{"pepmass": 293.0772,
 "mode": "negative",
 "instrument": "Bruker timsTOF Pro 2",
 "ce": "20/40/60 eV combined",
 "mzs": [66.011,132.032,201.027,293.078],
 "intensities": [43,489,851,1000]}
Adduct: [M-H]-
Candidate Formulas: C10H18ClF3O4 (-0.3 ppm), C12H9F3N6 (+1.4 ppm), C12H17F2O4P (+4.2 ppm); 47 CHNOPSFCl formulas within 10 ppm
Formula: C12H9F3N6
Precursor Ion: C12H8F3N6-
Fragments: 132.032 C5H2N5-
Smiles: FC(F)(F)c1nc(NCc2cccnc2)c2nc[nH]c2n1
